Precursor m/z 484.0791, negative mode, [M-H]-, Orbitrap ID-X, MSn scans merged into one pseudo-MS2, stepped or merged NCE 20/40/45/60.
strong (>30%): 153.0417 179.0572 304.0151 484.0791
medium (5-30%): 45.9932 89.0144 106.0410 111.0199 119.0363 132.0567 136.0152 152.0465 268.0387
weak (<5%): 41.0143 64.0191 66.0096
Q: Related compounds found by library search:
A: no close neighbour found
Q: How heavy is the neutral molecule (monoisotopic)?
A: 485.0882
Q: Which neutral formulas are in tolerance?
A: C24H19ClF2N3O2P (-1.6 ppm), C13H21ClF4N5O6P (+2.0 ppm), C34H15NOS (-2.2 ppm), C20H17Cl2N9O2 (-3.8 ppm), C23H12FN7O5 (-4.2 ppm); 209 CHNOPSFCl formulas within 5 ppm
Q: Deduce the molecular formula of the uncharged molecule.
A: C20H17Cl2N9O2
Q: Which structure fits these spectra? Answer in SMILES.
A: Nc1nc(NCCNc2ncc(-n3ccnc3)c(-c3ccc(Cl)cc3Cl)n2)ccc1[N+](=O)[O-]
